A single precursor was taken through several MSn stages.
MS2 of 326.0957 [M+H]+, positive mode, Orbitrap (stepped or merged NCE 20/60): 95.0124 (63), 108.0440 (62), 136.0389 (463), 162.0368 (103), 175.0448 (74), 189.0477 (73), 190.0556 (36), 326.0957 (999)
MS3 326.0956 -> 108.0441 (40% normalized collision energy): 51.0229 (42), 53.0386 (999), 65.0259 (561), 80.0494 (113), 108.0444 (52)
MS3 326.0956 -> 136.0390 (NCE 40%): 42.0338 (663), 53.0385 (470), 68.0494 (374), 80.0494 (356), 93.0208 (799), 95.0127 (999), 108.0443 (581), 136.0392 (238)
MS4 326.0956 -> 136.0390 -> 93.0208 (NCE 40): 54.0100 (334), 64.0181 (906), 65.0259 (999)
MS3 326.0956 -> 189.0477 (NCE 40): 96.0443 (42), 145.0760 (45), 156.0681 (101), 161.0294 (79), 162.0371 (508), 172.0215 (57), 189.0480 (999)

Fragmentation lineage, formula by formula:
C17H16N3O2S+ -(C11H10N2OS)-> C6H6NO+
C17H16N3O2S+ -(C10H10N2S)-> C7H6NO2+ -(C2H3O)-> C5H3NO+
C17H16N3O2S+ -(C7H7NO2)-> C10H9N2S+
- Provide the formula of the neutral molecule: C17H15N3O2S
- Output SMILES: COc1ccc(C(=O)NCc2ccnc(-c3cccs3)c2)cn1
- What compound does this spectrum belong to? 6-methoxy-N-((2-(thiophen-2-yl)pyridin-4-yl)methyl)nicotinamide
